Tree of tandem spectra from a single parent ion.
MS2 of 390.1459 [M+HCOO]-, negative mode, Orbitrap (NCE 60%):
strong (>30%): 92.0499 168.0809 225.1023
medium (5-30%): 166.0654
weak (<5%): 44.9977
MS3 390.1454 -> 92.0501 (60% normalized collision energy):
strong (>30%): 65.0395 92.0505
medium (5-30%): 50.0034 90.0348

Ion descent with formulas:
C22H20N3O4- -(C16H14N2O4)-> C6H6N-
Formula: C21H19N3O2. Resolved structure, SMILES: CN(C(=O)c1cccc(NC(=O)Nc2ccccc2)c1)c1ccccc1.
